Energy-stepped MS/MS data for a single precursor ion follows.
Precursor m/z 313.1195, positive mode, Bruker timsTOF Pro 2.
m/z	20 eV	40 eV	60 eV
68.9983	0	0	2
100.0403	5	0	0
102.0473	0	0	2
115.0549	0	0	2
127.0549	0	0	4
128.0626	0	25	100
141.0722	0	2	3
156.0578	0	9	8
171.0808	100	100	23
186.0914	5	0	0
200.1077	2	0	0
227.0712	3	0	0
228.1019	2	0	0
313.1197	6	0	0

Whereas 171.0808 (C12H11O+) is the most intense fragment under gentle conditions, 128.0626 (C10H8+) prevails under harsh ones.
Which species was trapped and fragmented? [M+H]+. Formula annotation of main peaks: 171.0808 C12H11O+; 128.0626 C10H8+. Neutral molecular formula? C17H16N2O4. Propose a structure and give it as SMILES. c1cc(CNC(=O)c2cc(=O)n(C)o2)cc2ccc(OC)cc12.
